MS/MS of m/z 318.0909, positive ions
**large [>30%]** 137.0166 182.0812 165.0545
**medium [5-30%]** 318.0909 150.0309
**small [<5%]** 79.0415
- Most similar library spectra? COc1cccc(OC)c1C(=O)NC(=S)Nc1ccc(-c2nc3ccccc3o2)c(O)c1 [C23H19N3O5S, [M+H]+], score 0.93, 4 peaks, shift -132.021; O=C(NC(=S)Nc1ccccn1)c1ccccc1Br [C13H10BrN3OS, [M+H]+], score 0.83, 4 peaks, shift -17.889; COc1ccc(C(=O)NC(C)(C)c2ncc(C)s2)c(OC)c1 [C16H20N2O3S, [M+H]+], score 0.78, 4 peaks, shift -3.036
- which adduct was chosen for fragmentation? [M+H]+
- Formulas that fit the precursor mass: C15H15N3O3S (+0.7 ppm), C11H18ClF2NO5 (-1.7 ppm), C12H13F6NO2 (-4.5 ppm); 31 CHNOPSFCl formulas within 5 ppm
- Deduce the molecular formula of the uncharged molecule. C15H15N3O3S
- Product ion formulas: 182.0812 C9H12NO3+; 165.0545 C9H9O3+; 137.0166 C6H5N2S+
- Structural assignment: COc1cccc(OC)c1C(=O)NC(=S)Nc1cccnc1
- Which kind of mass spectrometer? Orbitrap ID-X
- Collision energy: merged NCE 15/20/60
